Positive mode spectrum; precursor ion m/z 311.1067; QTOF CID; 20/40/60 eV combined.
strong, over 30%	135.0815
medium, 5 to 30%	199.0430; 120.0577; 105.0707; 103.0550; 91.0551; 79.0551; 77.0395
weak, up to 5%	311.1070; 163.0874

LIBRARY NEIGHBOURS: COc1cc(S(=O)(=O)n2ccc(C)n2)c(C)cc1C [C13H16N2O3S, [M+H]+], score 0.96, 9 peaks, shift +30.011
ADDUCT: [M+H]+
NEUTRAL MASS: 310.0987
CANDIDATE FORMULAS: C14H18N2O4S (+2.2 ppm), C17H15ClN4 (+2.9 ppm), C9H19ClN6O2S (+5.0 ppm), C8H18ClF3N4O3 (-8.2 ppm); 54 CHNOPSFCl formulas within 10 ppm
FORMULA: C14H18N2O4S
FRAGMENTS: 199.0430 C9H11O3S+, 135.0815 C9H11O+, 120.0577 C8H8O+, 105.0707 C8H9+, 103.0550 C8H7+, 91.0551 C7H7+, 77.0395 C6H5+
DIAGNOSTIC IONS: 77.0395 = phenyl
SMILES: COc1c(C)cc(C)cc1S(=O)(=O)Nc1c(C)noc1C
NAME: N-(3,5-dimethyl-1,2-oxazol-4-yl)-2-methoxy-3,5-dimethylbenzene-1-sulfonamide
